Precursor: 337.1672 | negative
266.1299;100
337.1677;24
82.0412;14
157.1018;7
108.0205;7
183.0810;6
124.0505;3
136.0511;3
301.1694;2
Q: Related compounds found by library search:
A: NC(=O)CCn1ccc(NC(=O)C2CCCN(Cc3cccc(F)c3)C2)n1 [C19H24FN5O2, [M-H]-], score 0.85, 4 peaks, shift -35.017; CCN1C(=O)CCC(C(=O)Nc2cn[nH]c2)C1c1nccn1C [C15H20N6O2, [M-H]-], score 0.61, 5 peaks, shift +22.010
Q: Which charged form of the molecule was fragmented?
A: [M-H]-
Q: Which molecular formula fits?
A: C19H22N4O2
Q: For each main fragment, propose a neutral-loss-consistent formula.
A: 266.1299 C16H16N3O-; 183.0810 C13H11O-; 157.1018 C12H13-; 108.0205 C4H2N3O-; 82.0412 C3H4N3-
Q: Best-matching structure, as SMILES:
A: NC(=O)CCn1ccc(NC(=O)C2CC23CCCc2ccccc23)n1
Q: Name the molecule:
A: N-[1-(2-carbamoylethyl)-1H-pyrazol-3-yl]-3',4'-dihydro-2'H-spiro[cyclopropane-1,1'-naphthalene]-3-carboxamide
Q: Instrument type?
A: Bruker timsTOF Pro 2
Q: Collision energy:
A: stepped 20/40/60 eV
Q: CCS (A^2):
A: 189.9
